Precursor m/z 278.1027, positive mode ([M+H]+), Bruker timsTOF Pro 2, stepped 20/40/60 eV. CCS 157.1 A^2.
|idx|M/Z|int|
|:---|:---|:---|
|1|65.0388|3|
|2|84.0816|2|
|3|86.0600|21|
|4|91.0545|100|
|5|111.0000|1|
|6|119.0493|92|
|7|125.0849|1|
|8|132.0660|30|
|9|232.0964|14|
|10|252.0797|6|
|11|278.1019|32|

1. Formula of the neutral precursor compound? C14H15NO5
2. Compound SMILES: O=C(O)C1CN(C(=O)C2COc3ccccc32)CCO1
